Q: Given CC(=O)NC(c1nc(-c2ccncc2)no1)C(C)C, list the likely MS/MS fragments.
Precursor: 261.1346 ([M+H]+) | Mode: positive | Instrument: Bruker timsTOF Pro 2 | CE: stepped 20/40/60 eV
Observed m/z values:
"Ion m/z","I(rel)","Ion"
"70.066","6","C4H8N+"
"72.082","5","C4H10N+"
"78.035","5","C5H4N+"
"79.042","4","C5H5N+"
"98.061","3","C5H8NO+"
"105.045","98","C6H5N2+"
"115.087","8",""
"120.056","4","C6H6N3+"
"121.040","23","C6H5N2O+"
"148.051","18","C7H6N3O+"
"176.070","2",""
"261.135","100","C13H17N4O2+"
